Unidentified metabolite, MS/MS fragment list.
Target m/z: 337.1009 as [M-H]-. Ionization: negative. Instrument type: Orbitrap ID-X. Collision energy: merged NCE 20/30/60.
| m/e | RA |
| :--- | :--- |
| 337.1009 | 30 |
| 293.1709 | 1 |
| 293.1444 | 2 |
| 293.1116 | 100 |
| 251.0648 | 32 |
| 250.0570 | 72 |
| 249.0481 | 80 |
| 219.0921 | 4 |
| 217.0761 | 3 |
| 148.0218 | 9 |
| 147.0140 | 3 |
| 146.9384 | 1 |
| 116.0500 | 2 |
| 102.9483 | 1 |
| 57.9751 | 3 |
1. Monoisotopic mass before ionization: 338.1089
2. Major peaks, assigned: 293.1116 C18H17N2S-, 250.0570 C15H10N2S-, 249.0481 C15H9N2S-
3. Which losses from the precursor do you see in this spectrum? CO2 (carbon dioxide) to 293.1116, C4H8O2 (C4H8O2) to 249.0481
4. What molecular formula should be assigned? C19H18N2O2S
5. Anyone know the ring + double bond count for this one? 12
6. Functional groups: carboxylic acid, thioether, benzene ring, imidazole
7. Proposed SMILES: CCC(Sc1nc(-c2ccccc2)c(-c2ccccc2)[nH]1)C(=O)O
8. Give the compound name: 2-[(4,5-diphenyl-1H-imidazol-2-yl)sulfanyl]butanoic acid
